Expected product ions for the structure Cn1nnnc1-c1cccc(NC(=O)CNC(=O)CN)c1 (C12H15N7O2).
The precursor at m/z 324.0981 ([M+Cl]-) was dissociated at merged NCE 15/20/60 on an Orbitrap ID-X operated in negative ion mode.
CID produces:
strong (>30%): 288.1213 [C12H14N7O2-]
medium (5-30%): 83.0245 [C3H3N2O-] 117.0453 [C7H5N2-] 131.0483 158.0353
weak (<5%): 113.0352 [C4H5N2O2-] 146.0718 174.0664 174.0784 [C8H8N5-] 203.0931 324.0984
